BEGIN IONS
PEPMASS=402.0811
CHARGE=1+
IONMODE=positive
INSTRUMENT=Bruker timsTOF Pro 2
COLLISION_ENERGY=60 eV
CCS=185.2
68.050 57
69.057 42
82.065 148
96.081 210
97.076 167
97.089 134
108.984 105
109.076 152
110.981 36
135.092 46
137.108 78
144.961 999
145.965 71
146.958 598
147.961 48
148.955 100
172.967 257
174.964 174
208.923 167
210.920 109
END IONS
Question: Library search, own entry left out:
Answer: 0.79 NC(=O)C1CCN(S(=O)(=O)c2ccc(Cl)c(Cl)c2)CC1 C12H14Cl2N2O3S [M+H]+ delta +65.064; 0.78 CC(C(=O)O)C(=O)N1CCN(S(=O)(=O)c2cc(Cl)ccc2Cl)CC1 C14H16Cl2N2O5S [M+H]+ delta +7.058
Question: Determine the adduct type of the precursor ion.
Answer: [M+H]+
Question: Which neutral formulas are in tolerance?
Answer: C17H21Cl2N3O2S (+1.7 ppm), C12H20FN3O7S2 (+2.9 ppm), C20H11N5O5 (-5.5 ppm), C16H18F2N3O3PS (-9.1 ppm); 198 CHNOPSFCl formulas within 10 ppm
Question: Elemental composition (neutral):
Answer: C17H21Cl2N3O2S
Question: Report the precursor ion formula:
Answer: C17H22Cl2N3O2S+
Question: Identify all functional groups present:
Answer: sulfonamide, benzene ring, piperidine, pyrazole, aryl chloride
Question: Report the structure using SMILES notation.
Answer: Cc1cc(C)n(CC2CCN(S(=O)(=O)c3cc(Cl)ccc3Cl)CC2)n1
